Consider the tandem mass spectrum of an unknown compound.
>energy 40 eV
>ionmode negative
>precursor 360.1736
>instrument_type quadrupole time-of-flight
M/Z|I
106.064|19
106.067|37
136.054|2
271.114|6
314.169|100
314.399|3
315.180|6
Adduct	[M+HCOO]-
Neutral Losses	CH2O2 (formic acid from the adduct) to 314.169
Formula	C18H22FN3O
Smiles	CN(C)Cc1ccc(CNC(=O)c2[nH]ccc2C2CC2)cc1F
